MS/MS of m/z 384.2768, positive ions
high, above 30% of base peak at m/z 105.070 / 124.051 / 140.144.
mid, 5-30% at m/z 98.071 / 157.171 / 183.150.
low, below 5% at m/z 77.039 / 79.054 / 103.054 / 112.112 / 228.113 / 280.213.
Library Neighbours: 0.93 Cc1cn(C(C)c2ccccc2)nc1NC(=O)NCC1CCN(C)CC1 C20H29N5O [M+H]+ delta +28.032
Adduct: [M+H]+
Neutral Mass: 383.2685
Candidate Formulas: C21H38ClN3O (-2.1 ppm), C22H33N5O (+2.6 ppm), C18H38FNO6 (+3.2 ppm); 20 CHNOPSFCl formulas within 10 ppm
Formula: C22H33N5O
Diagnostic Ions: 77.039 = phenyl
Smiles: C1CC(CCNC(=O)Nc2nn(C(C)c3ccccc3)cc2C)CCN1CC
Instrument: Bruker timsTOF Pro 2
Collision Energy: 40 eV
Ccs: 199.6
